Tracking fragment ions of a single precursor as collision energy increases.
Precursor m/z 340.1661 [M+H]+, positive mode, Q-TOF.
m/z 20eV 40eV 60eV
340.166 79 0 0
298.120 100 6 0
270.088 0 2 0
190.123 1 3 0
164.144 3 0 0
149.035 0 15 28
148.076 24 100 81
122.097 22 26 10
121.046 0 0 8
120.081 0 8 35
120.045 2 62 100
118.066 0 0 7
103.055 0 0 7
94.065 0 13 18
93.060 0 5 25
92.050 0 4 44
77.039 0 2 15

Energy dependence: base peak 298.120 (C16H16N3O3+) at low CE -> 120.045 (C7H6NO+) at high CE.
Exercise: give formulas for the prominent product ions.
298.120 C16H16N3O3+; 149.035 C7H5N2O2+; 148.076 C9H10NO+; 122.097 C8H12N+; 120.081 C8H10N+; 120.045 C7H6NO+; 94.065 C6H8N+; 93.060 C6H7N+
Determine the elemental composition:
C19H21N3O3
SMILES:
CCN(c1ccc(C(=O)Nc2ccc3oc(=O)[nH]c3c2)cc1)C(C)C
What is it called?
4-[ethyl(propan-2-yl)amino]-N-(2-oxo-2,3-dihydro-1,3-benzoxazol-5-yl)benzamide
